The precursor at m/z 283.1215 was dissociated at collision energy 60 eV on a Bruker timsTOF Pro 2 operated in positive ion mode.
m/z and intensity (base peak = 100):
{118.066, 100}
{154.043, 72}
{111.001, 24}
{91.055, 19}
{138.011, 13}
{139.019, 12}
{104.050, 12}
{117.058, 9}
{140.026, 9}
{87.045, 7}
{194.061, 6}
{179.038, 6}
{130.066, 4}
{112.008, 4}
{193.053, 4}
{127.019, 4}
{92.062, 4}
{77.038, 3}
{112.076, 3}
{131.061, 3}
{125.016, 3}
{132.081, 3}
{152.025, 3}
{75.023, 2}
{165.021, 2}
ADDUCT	[M+H]+
NEUTRAL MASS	282.1135
PRECURSOR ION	C14H20ClN2O2+
FORMULA	C14H19ClN2O2
GROUPS	carboxylic acid; tertiary amine; aniline nitrogen; benzene ring; piperazine; aryl chloride
SMILES	C1CN(c2cccc(Cl)c2)CCN1CCCC(=O)O
